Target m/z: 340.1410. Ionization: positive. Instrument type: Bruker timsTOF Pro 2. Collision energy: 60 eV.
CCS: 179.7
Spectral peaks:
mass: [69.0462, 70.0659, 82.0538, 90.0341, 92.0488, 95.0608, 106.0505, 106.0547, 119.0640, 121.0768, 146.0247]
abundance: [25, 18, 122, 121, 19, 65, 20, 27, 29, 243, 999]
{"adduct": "[M+H]+", "neutral_mass": "339.1331", "fragments": "146.0247 C8H4NO2+; 121.0768 C7H9N2+; 95.0608 C5H7N2+; 90.0341 C6H4N+; 82.0538 C4H6N2+", "formula": "C17H17N5O3", "smiles": "c1cnc2n1CC(NC(=O)Cn1c(=O)[nH]c3ccccc3c1=O)CC2", "name": "2-(2,4-dioxo-1,2,3,4-tetrahydroquinazolin-3-yl)-N-{5H,6H,7H,8H-imidazo[1,2-a]pyridin-6-yl}acetamide"}
